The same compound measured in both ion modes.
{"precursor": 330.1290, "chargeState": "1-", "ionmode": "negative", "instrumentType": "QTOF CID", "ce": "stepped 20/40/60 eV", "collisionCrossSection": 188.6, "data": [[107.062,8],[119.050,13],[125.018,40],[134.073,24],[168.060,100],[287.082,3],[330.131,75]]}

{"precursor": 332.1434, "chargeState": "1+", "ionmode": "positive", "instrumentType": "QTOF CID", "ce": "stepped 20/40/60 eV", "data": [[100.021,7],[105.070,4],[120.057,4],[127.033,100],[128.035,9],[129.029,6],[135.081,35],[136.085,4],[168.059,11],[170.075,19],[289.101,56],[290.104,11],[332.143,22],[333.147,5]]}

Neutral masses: 331.1363 from 330.1290 as [M-H]-; 331.1361 from 332.1434 as [M+H]+.
Q: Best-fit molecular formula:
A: C17H21N3O2S
Q: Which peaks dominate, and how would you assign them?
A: from the [M+H]+ precursor, 289.101 C15H17N2O2S+, 170.075 C7H12N3S+, 168.059 C7H10N3S+, 135.081 C9H11O+, 127.033 C5H7N2S+
Q: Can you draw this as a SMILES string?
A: COc1cc(CC(=O)Nc2nc3c(s2)CN(C)CC3)ccc1C
